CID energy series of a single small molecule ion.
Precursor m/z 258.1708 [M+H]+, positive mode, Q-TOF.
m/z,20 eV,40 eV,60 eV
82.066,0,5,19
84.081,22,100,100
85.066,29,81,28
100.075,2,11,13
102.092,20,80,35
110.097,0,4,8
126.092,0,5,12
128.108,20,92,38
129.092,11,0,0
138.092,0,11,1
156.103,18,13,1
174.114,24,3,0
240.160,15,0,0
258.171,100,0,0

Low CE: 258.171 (C13H24NO4+) most intense. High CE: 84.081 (C5H10N+) most intense.
Question: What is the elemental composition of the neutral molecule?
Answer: C13H23NO4
Question: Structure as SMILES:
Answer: CC(OCC1CCCO1)C(=O)N1CCCC1CO
